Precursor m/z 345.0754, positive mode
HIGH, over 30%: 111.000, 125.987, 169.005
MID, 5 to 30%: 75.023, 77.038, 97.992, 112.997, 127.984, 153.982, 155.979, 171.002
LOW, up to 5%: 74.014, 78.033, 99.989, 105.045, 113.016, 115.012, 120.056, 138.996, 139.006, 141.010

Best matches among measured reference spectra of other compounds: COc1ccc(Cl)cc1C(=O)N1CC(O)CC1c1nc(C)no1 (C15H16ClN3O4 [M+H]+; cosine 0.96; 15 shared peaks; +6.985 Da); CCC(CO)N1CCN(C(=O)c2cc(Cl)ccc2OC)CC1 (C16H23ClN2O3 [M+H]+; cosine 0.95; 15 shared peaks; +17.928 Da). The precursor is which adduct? [M+H]+. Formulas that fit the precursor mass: C16H13ClN4O3 (+1.5 ppm), C13H20Cl2F2N2S (-3.2 ppm), C10H17ClF4O6 (+9.1 ppm); 118 CHNOPSFCl formulas within 10 ppm. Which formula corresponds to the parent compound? C16H13ClN4O3. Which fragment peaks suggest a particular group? 77.038 = phenyl. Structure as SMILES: O=C(NCc1nc(-c2ccccn2)no1)c1cc(Cl)ccc1OC. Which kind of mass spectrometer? Bruker timsTOF Pro 2. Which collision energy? 60 eV. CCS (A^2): 186.5.
